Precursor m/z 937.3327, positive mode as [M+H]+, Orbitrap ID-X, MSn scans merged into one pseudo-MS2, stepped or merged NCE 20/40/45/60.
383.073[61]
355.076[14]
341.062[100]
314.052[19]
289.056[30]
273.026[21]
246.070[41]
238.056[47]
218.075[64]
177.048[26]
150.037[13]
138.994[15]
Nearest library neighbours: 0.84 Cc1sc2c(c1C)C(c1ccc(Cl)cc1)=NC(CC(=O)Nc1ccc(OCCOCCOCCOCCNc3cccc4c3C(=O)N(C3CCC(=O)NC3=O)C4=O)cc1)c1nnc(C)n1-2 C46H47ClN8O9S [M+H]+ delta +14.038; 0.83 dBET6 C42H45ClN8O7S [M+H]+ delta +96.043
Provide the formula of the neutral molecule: C48H54Cl2N10O2S2
Precursor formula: C48H55Cl2N10O2S2+
SMILES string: Cc1sc2c(c1C)C(c1ccc(Cl)cc1)=NC(CC(=O)NCCCCCCCCCCNC(=O)CC1N=C(c3ccc(Cl)cc3)c3c(sc(C)c3C)-n3c(C)nnc31)c1nnc(C)n1-2
